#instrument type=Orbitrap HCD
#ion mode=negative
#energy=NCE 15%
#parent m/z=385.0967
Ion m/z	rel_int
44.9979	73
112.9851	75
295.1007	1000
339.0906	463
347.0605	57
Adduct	[M+HCOO]-
Neutral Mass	340.0979
Formula	C19H17ClN2O2
Neutral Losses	CH2O2 (formic acid from the adduct) to 339.0906
Smiles	CCCN1C(=O)C(O)(c2c[nH]c3ccccc23)c2cc(Cl)ccc21
